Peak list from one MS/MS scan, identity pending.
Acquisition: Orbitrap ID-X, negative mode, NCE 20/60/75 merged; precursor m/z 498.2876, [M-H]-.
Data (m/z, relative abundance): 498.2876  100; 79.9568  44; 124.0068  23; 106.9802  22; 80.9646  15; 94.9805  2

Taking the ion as [M-H]-, the neutral mass is 498.2876 + 1.0073 = 499.2949 Da.
Accurate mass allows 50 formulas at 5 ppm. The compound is C26H45NO6S (-3.8 ppm, 5 rings plus double bonds).
Annotated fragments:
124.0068 C2H6NO3S-, loss of C24H38O3; taurine
106.9802 C2H3O3S-, loss of C24H41NO3
80.9646 HO3S-, loss of C26H43NO3
79.9568 O3S-, loss of C26H44NO3; SO3 radical anion
Give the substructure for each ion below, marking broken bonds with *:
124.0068 *NCCS(=O)(=O)O
106.9802 *CCS(=O)(=O)O
80.9646 *S(=O)(=O)O
79.9568 *S(=O)(=O)O
Name: Taurodeoxycholic acid; Formula: C26H45NO6S; SMILES: CC(CCC(=O)NCCS(=O)(=O)O)C1CCC2C3CCC4CC(O)CCC4(C)C3CC(O)C12C
Anyone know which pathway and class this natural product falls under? Terpenoids; Steroids; Cholane steroids
Which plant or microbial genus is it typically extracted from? Homo
